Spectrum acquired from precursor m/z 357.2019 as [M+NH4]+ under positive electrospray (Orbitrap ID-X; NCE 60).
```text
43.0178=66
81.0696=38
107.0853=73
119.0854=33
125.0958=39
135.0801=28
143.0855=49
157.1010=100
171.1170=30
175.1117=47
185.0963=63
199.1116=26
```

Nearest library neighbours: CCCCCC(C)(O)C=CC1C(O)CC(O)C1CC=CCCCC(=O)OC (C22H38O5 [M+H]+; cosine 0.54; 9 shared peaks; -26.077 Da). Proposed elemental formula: C17H25NO6. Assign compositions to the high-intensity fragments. 175.1117 C12H15O+, 125.0958 C8H13O+, 107.0853 C8H11+, 81.0696 C6H9+, 43.0178 C2H3O+. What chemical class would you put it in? Organoheterocyclic compounds > Piperidines > Piperidinones. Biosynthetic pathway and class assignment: Alkaloids > Lysine alkaloids. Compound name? Acetoxycycloheximide. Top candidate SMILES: O(C(C)=O)C1(C)CC(C)C(=O)C(C(O)CC2CC(=O)NC(=O)C2)C1. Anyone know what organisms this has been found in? Streptomyces pulveraceus.
